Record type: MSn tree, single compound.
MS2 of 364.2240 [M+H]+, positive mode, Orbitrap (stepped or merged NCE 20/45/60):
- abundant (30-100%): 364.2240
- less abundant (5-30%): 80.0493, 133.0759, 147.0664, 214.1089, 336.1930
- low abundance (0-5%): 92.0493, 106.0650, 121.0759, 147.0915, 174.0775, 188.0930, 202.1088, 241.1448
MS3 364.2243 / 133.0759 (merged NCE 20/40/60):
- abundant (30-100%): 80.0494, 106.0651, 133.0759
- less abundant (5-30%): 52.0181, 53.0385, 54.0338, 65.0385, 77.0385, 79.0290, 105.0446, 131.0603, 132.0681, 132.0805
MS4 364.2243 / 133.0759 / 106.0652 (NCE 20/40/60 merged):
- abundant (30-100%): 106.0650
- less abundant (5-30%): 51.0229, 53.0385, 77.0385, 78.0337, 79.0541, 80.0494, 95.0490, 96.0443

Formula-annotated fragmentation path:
C20H26N7+, minus C12H17N5 gives C8H9N2+, minus CHN gives C7H8N+
1. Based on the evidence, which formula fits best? C20H25N7
2. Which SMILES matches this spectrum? c1cc(CN2CCCN(c3ccc4nnc(C5CCC5)n4n3)CC2)ccn1
